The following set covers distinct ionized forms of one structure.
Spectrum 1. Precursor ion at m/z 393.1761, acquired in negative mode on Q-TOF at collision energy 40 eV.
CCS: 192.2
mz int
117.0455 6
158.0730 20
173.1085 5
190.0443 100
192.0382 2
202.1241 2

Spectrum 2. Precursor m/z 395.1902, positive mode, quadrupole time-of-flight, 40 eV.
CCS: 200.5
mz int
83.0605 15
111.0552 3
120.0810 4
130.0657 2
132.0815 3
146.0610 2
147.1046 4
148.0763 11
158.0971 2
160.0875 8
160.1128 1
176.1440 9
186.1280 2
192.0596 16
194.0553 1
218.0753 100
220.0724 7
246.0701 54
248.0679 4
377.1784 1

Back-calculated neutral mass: 394.1834 from 393.1761 as [M-H]-, 394.1829 from 395.1902 as [M+H]+.
{"formula": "C22H26N4OS", "fragments": "from the [M-H]- precursor, 190.0443 C9H8N3S-, 158.0730 C9H8N3-", "name": "N-[2-(butan-2-yl)phenyl]-2-[(5-methyl-4-phenyl-4H-1,2,4-triazol-3-yl)sulfanyl]propanamide", "smiles": "c1ccc(C(C)CC)c(NC(=O)C(C)Sc2nnc(C)n2-c2ccccc2)c1"}
